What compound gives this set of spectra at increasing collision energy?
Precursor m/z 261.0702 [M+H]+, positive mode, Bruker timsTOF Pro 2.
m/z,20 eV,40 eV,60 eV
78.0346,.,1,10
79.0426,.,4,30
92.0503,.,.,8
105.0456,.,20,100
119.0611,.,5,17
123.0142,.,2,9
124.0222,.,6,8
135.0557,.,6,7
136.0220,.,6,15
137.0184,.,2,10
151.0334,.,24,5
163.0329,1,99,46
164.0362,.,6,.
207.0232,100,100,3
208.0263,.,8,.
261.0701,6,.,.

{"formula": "C13H12N2O2S", "smiles": "C=CC(C)OC(=O)c1cnc(-c2ccncc2)s1", "name": "but-3-en-2-yl 2-(pyridin-4-yl)-1,3-thiazole-5-carboxylate"}
